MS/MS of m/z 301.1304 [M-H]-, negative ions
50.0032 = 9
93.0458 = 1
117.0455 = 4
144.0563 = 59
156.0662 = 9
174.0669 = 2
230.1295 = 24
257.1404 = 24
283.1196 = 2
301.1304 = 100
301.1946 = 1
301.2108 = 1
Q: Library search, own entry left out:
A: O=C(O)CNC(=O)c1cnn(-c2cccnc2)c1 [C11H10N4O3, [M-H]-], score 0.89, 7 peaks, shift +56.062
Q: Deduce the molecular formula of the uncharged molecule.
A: C15H18N4O3
Q: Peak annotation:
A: 257.1404 C14H17N4O-; 156.0662 C7H10NO3-; 144.0563 C8H6N3-; 50.0032 C3N-
Q: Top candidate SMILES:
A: CCC(C)C(NC(=O)c1cnn(-c2cccnc2)c1)C(=O)O
Q: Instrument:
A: Orbitrap ID-X
Q: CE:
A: 20% (normalized)
